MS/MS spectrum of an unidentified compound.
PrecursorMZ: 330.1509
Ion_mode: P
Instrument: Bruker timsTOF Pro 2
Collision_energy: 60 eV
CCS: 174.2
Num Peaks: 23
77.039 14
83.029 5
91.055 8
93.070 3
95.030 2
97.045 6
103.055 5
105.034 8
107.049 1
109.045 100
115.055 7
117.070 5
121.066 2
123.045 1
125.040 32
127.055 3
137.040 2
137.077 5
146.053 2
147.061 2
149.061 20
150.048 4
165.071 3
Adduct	[M+H]+
Formula	C19H20FNO3
Smiles	Fc1ccc2c(c1)C(NCc1cccc3c1OCCO3)CCCO2
